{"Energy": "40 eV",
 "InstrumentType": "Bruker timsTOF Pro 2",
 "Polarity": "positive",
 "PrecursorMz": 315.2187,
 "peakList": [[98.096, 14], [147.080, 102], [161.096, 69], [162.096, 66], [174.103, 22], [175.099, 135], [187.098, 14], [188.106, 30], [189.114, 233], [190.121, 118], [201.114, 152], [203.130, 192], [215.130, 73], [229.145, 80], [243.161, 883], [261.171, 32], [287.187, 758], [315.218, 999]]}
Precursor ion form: [M+H]+. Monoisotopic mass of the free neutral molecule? 314.2107. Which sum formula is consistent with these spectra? C18H26N4O. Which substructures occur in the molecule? aniline nitrogen; pyridine; pyrazole. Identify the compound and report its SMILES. Cc1nn(C)c2nccc(N3CCCC(OC4CCC4)CC3)c12.
